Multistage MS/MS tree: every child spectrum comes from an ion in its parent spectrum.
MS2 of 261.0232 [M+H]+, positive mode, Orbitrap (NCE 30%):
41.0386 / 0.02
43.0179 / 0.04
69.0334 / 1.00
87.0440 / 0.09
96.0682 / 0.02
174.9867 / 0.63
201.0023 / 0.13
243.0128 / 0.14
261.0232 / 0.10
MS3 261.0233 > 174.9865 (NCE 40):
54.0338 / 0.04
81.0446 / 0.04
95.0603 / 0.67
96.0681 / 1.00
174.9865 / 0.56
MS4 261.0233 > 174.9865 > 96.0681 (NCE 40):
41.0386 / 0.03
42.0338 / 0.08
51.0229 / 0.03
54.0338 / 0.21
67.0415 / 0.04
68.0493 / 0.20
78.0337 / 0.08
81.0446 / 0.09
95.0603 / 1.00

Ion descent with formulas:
C9H14BrN2O2+ -(C4H6O2)-> C5H8BrN2+ -(Br)-> C5H8N2+
{"formula": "C9H13BrN2O2", "smiles": "Cc1nn(C(C)CC(=O)O)c(C)c1Br"}
